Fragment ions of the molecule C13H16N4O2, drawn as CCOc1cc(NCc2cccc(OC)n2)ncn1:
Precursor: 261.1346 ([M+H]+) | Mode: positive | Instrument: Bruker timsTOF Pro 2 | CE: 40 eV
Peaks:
122.061   1.00 C7H8NO+, 77.038   0.12 C6H5+, 79.054   0.10, 94.065   0.09 C6H8N+, 92.049   0.06 C6H6N+, 107.037   0.06, 79.042   0.04 C5H5N+, 189.067   0.03
Collision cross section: 159.9
